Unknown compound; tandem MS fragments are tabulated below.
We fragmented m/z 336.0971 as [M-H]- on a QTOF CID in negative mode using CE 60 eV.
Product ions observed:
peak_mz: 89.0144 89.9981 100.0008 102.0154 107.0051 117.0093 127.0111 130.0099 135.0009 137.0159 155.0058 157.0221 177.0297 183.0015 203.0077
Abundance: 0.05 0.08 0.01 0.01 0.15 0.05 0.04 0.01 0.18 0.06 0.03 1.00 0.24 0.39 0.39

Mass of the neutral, [M-H]- basis: 336.0971 + 1.0073 = 337.1044 Da
Within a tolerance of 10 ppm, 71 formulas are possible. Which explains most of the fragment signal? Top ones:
C17H18F2NO2P +0.2 ppm, 100%
C16H14F3N3O2 +1.7 ppm, 100%
C14H19N5OS2 +3.8 ppm, 100%
Peak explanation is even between C16H14F3N3O2 and C14H19N5OS2. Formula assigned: C16H14F3N3O2 (+1.7 ppm, RDBE 10).
Fragment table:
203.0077 C7H2F3N2O2-, loss of C9H11N
183.0015 C7HF2N2O2-, loss of C9H12FN
177.0297 C6H4F3N2O-, loss of C10H9NO
157.0221 C6H3F2N2O-, loss of C10H10FNO
89.9981 C5NO-, loss of C11H13F3N2O
Fragment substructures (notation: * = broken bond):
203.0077 *C(=O)Nc1cc(C(F)(F)F)c[nH]c1=O
177.0297 *Nc1cc(C(F)(F)F)c[nH]c1=O
89.9981 *c1c[nH]c(=O)c(*)c1
So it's O=C(NCC1Cc2ccccc21)Nc1cc(C(F)(F)F)c[nH]c1=O, which fits C16H14F3N3O2.
